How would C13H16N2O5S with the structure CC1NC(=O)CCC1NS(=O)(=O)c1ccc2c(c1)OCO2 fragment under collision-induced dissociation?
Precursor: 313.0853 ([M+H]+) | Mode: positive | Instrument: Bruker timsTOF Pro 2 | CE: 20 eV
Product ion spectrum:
Product m/z: 111.093; 112.077; 121.029; 137.025; 168.995; 184.991; 296.060; 313.086
Intensity: 4; 19; 19; 9; 3; 100; 3; 61
Ion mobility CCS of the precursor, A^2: 171.1
